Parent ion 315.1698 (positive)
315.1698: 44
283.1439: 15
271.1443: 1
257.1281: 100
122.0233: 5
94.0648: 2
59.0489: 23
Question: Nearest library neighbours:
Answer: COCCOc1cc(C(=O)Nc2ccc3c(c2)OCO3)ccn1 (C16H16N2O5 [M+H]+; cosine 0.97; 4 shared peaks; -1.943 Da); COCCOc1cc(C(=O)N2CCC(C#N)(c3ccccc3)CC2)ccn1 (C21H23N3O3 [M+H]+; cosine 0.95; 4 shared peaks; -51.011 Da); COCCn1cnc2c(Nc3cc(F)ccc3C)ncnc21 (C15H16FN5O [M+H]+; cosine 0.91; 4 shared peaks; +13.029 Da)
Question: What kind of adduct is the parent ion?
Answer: [M+H]+
Question: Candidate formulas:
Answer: C14H26F3O2P (+0.9 ppm), C16H24F2N2S (-1.0 ppm), C13H23ClN6O (+1.1 ppm), C12H23N6O2P (+1.6 ppm), C18H22N2O3 (-1.7 ppm); 18 CHNOPSFCl formulas within 5 ppm
Question: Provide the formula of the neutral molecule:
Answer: C18H22N2O3
Question: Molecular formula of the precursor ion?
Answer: C18H23N2O3+
Question: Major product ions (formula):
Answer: 283.1439 C17H19N2O2+; 257.1281 C15H17N2O2+; 122.0233 C6H4NO2+; 59.0489 C3H7O+
Question: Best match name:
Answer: 2-(2-methoxyethoxy)-N-(3-phenylpropyl)isonicotinamide
Question: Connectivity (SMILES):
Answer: COCCOc1cc(C(=O)NCCCc2ccccc2)ccn1
Question: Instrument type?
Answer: Orbitrap ID-X
Question: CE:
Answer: NCE 20
